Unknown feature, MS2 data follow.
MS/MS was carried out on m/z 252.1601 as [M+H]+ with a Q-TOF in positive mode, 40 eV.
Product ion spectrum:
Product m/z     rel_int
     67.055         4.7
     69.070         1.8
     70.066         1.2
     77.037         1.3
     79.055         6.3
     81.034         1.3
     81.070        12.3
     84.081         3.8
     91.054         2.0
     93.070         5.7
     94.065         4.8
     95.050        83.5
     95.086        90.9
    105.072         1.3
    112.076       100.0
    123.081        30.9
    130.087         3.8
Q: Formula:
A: C14H21NO3
Q: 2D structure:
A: O=C(CC1=CCCCC1)NC1CCCC1C(=O)O
